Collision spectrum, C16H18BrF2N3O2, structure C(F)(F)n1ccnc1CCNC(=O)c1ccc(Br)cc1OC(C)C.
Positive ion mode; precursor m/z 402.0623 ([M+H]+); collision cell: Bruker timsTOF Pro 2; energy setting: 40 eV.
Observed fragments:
strong (>30%): 145.0574 162.0840 198.9392
medium (5-30%): 133.0575
weak (<5%): 95.0611 222.9760 240.9865
CCS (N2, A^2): 187.1
